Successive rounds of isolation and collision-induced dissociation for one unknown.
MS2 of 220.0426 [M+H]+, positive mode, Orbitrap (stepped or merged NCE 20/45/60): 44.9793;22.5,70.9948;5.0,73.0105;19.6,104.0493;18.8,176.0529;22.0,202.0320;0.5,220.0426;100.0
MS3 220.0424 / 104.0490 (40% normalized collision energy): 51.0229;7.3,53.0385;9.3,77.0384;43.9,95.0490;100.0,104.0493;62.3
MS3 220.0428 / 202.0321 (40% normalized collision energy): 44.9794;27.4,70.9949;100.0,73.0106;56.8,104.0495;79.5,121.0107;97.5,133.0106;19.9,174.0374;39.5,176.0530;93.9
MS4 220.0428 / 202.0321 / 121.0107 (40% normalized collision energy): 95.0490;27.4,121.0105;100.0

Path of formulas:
C11H10NO2S+, minus H2O gives C11H8NOS+
1. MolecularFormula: C11H9NO2S
2. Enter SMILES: Cc1nc(-c2ccccc2)sc1C(=O)O
